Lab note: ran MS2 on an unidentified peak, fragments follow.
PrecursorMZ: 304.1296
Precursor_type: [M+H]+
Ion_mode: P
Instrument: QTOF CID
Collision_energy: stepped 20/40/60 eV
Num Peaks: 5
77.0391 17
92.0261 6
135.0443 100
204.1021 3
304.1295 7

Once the [M+H]+ adduct is accounted for, M = 304.1296 - 1.0073 = 303.1223 Da.
Within 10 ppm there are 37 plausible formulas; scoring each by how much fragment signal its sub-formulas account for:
C15H17N3O4 +1.4 ppm, 100%
C10H18ClN7O2 +4.2 ppm, 100%
C15H18ClN5 -9.1 ppm, 100%
C15H17N3O4 and C15H18ClN5 tie on the fragments. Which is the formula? C15H17N3O4 (+1.4 ppm, RDBE 9).
Explaining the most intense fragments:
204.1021 C12H14NO2+, loss of C3H4N2O2
135.0443 C8H7O2+, loss of C7H11N3O2; methylenedioxybenzyl or methoxybenzoyl
77.0391 C6H5+, loss of C9H13N3O4; phenyl
Fragmentation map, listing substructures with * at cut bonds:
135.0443 *C(=O)c1ccccc1OC
77.0391 *c1ccccc1*
The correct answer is 2-methoxy-N-[(3S,4S)-4-(1H-pyrazol-4-yloxy)oxolan-3-yl]benzamide, C15H17N3O4, SMILES COc1ccccc1C(=O)NC1COCC1Oc1cn[nH]c1.
